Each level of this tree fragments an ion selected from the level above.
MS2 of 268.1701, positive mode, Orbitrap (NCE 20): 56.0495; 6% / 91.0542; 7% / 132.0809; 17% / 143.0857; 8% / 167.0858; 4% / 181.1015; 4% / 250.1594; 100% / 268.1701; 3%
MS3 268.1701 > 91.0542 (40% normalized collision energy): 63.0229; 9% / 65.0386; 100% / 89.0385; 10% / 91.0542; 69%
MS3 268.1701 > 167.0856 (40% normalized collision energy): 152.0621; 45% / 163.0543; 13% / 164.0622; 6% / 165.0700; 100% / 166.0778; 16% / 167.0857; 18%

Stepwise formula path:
C18H22NO+ -(C11H15NO)-> C7H7+
C18H22NO+ -(C5H11NO)-> C13H11+
{"adduct": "[M+H]+", "formula": "C18H21NO", "smiles": "OC(c1ccccc1)(c1ccccc1)C1CCNCC1", "name": "Azacyclonol"}
